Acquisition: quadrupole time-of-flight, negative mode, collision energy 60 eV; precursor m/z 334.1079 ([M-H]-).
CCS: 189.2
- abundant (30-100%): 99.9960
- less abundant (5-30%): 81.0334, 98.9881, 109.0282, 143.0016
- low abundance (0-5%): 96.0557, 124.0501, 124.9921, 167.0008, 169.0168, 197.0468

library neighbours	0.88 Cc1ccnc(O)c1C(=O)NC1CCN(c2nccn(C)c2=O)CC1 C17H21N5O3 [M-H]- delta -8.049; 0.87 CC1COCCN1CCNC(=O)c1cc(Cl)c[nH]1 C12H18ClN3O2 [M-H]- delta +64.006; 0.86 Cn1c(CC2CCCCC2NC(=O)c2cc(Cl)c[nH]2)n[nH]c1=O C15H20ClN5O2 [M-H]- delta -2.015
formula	C15H18ClN5O2
precursor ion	C15H17ClN5O2-
smiles	Cn1ccnc(N2CCC(NC(=O)c3cc(Cl)c[nH]3)CC2)c1=O
